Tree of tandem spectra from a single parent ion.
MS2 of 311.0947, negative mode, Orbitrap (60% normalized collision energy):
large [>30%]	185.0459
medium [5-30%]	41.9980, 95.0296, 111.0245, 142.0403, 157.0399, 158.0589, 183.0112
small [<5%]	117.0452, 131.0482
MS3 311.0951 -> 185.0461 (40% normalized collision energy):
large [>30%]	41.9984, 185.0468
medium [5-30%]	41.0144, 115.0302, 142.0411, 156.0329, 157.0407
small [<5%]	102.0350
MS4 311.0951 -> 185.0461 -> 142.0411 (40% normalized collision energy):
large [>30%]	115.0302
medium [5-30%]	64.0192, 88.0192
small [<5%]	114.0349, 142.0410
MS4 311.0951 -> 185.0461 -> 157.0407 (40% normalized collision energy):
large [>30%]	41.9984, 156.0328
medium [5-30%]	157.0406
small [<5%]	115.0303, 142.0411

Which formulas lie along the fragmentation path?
C16H12FN4O2- -(C7H7FO)-> C9H5N4O- -(CHNO)-> C8H4N3-
C16H12FN4O2- -(C7H7FO)-> C9H5N4O- -(N2)-> C9H5N2O-
Q: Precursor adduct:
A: [M-H]-
Q: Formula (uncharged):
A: C16H13FN4O2
Q: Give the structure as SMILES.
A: COc1ccc(F)cc1C(=O)Nc1cccc(-c2ncn[nH]2)c1
